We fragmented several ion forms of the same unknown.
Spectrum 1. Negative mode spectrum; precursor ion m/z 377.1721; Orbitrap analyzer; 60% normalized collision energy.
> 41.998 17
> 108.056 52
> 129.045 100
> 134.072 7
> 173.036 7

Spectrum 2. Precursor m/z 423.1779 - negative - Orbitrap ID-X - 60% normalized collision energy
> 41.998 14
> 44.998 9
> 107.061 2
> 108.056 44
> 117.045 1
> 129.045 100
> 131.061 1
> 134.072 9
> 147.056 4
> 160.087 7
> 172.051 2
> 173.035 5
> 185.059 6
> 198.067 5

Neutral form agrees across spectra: 378.1794 from 377.1721 as [M-H]-; 378.1797 from 423.1779 as [M+HCOO]-.
Provide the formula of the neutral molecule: C20H22N6O2. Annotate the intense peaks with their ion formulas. from the [M+HCOO]- precursor, 160.087 C9H10N3-; 134.072 C7H8N3-; 129.045 C8H5N2-; 108.056 C5H6N3-; 41.998 CNO-. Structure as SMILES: COC1CC(CNC(=O)c2cnc3cnccc3c2)N(c2cc(C)ncn2)C1. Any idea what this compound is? N-{[(2S,4S)-4-methoxy-1-(6-methylpyrimidin-4-yl)pyrrolidin-2-yl]methyl}-1,7-naphthyridine-3-carboxamide.
